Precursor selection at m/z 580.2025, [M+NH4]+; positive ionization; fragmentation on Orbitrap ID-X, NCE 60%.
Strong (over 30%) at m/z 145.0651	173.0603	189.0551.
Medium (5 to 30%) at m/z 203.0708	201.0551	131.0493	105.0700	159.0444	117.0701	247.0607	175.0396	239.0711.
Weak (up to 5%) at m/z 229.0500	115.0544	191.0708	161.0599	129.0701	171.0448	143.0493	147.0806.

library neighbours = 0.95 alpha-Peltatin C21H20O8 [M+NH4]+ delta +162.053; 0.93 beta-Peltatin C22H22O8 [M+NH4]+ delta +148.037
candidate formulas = C27H30O13 (+0.1 ppm), C34H28Cl2N4 (-0.8 ppm), C26H26ClF3N6O3 (-3.6 ppm), C26H29Cl2FN6O3 (+4.4 ppm), C25H28F6N4S2 (+4.8 ppm); 348 CHNOPSFCl formulas within 5 ppm
formula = C27H30O13
np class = Shikimates and Phenylpropanoids > Lignans
name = alpha-peltatin-beta-D-glucoside
smiles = COc1cc(C2c3cc4c(c(OC5OC(CO)C(O)C(O)C5O)c3CC3COC(=O)C32)OCO4)cc(OC)c1O
main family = Berberidaceae
